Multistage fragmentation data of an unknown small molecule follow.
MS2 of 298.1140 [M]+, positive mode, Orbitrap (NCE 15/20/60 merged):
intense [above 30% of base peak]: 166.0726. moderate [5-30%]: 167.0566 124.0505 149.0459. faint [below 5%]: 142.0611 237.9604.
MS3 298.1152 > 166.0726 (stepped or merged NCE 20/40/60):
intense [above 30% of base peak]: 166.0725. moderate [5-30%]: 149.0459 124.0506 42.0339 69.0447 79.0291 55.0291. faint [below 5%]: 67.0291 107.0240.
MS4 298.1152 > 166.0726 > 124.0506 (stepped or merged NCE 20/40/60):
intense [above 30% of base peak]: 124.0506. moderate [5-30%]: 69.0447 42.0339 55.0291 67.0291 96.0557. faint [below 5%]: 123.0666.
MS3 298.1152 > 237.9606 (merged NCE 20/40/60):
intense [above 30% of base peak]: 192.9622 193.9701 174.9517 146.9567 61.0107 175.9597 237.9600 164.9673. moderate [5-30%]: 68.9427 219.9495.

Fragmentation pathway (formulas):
C11H16N5O5+ -(C5H8O4)-> C6H8N5O+ -(CH2N2)-> C5H6N3O+
{"formula": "C11H16N5O5+", "smiles": "Cn1c[n+](C2OC(CO)C(O)C2O)c2[nH]c(N)nc(=O)c21"}
